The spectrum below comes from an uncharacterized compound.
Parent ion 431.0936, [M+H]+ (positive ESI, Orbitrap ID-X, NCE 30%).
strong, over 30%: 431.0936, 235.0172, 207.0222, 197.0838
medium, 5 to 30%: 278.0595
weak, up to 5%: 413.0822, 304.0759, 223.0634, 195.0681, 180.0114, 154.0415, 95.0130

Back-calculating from [M+H]+, 431.0936 - 1.0073 yields a neutral mass of 430.0863 Da.
Taking C20H19ClN4O3S from the 155 candidates at 5 ppm (-0.7 ppm error, RDBE 13).
Subformula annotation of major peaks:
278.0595 C12H12N3O3S+, loss of C8H8ClN
235.0172 C10H7N2O3S+, loss of C10H13ClN2
223.0634 C11H12ClN2O+, loss of C9H8N2O2S
207.0222 C9H7N2O2S+, loss of C11H13ClN2O
197.0838 C10H14ClN2+, loss of C10H6N2O3S
Substructure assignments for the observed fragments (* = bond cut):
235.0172 *C(=O)Cc1csc(NC(=O)c2ccco2)n1
223.0634 *C(=O)N1CCN(c2cccc(Cl)c2)CC1
207.0222 *Cc1csc(NC(=O)c2ccco2)n1
197.0838 *N1CCN(c2cccc(Cl)c2)CC1
Taken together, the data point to O=C(Nc1nc(CC(=O)N2CCN(c3cccc(Cl)c3)CC2)cs1)c1ccco1 (C20H19ClN4O3S).
